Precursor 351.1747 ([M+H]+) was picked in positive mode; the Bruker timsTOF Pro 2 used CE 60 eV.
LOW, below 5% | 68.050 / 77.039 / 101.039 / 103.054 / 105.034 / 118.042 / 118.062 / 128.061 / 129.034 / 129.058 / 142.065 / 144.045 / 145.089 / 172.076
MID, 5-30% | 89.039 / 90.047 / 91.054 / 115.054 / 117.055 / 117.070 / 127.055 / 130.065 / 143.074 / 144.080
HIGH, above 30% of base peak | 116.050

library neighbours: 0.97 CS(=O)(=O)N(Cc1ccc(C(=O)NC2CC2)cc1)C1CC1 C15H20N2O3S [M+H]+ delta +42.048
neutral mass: 350.1664
candidate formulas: C23H23FO2 (-2.2 ppm), C18H26N2O3S (+2.9 ppm), C21H22F4 (+4.7 ppm), C11H20F6N6 (+5.9 ppm), C15H30N2O3S2 (-6.7 ppm); 52 CHNOPSFCl formulas within 10 ppm
formula: C18H26N2O3S
rdbe: 7
smiles: CCCCS(=O)(=O)N(Cc1ccc(C(=O)NC2CC2)cc1)C1CC1
